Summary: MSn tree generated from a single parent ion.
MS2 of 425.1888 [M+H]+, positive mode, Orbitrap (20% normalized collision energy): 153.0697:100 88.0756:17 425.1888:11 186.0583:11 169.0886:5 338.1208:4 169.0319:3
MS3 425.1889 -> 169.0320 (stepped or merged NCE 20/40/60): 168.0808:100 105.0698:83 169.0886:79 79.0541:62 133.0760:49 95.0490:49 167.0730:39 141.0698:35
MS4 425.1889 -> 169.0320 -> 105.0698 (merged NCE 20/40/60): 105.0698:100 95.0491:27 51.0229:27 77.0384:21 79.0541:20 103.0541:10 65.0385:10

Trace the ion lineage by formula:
C24H29N2O3S+ -(C16H20N2O)-> C8H9O2S+ -(O2S)-> C8H9+
Formula	C24H28N2O3S
Smiles	S(=O)(=O)(NCC(c1cccc2ccccc12)N1CCOCC1)c1ccc(C)c(C)c1
